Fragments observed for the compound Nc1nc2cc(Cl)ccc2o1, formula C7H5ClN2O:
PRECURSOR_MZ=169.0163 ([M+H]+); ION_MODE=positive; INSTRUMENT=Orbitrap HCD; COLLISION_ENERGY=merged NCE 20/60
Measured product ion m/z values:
- s over 30%: 169.0165 [C7H6ClN2O+], 98.9993
- m 5 to 30%: 134.0474 [C7H6N2O+], 126.9943, 114.0103
- w up to 5%: 109.0148, 72.9837
